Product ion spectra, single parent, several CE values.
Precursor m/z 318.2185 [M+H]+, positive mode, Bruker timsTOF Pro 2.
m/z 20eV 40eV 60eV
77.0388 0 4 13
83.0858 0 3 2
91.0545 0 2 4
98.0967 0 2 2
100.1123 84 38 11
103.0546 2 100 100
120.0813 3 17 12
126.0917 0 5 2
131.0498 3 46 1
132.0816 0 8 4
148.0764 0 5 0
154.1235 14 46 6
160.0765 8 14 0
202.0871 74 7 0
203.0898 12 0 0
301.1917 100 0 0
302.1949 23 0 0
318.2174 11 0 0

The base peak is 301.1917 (C18H25N2O2+) when the collision energy is low and 103.0546 (C8H7+) when it is high.
- Assign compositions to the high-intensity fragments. 301.1917 C18H25N2O2+, 202.0871 C12H12NO2+, 160.0765 C10H10NO+, 154.1235 C9H16NO+, 131.0498 C9H7O+, 120.0813 C8H10N+, 103.0546 C8H7+, 100.1123 C6H14N+
- Anyone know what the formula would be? C18H27N3O2
- What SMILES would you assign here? CC1CCCN(C(=O)CCNC(=O)C(C)(N)c2ccccc2)C1
